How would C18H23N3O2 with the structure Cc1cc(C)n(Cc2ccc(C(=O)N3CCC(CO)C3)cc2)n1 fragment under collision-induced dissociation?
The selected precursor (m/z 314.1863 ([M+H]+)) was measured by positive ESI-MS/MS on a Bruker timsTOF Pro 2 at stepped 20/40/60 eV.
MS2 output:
strong (>30%): 218.118 91.055 314.187 190.123
medium (5-30%): 187.100 118.042 90.047 200.107 100.076 118.066
weak (<5%): 89.039 213.103 172.112 130.068 82.065 132.082
Collision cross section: 185.3
